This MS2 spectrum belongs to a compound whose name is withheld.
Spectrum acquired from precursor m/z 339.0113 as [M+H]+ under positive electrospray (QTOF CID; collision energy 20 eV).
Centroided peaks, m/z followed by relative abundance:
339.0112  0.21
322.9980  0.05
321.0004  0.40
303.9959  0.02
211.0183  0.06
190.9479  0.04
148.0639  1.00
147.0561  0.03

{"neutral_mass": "338.0031", "fragments": "321.0004 C13H9N2O4S2+; 211.0183 C8H7N2O3S+; 190.9479 C5H3O4S2+; 148.0639 C8H8N2O+", "formula": "C13H10N2O5S2", "smiles": "O=C(O)c1cc(S(=O)(=O)Nc2cccc3c2C(=O)NC3)cs1"}
